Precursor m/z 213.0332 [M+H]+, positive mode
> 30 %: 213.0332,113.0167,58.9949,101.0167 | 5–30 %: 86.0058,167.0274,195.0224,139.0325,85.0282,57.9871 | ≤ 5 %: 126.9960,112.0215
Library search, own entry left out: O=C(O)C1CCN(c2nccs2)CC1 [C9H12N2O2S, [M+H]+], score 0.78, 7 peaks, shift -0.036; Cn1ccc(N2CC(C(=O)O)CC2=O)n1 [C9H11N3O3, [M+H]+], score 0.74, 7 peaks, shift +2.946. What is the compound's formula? C8H8N2O3S. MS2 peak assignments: 195.0224 C8H7N2O2S+, 167.0274 C7H7N2OS+, 139.0325 C6H7N2S+, 126.9960 C4H3N2OS+, 113.0167 C4H5N2S+, 101.0167 C3H5N2S+, 86.0058 C3H4NS+, 85.0282 C4H5O2+. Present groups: carboxylic acid, lactam, thiazole. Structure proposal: O=C(O)C1CC(=O)N(c2nccs2)C1. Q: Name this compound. 5-oxo-1-(1,3-thiazol-2-yl)pyrrolidine-3-carboxylic Acid. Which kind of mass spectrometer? Orbitrap ID-X, MSn scans merged into one pseudo-MS2. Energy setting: stepped or merged NCE 20/40/45/60.
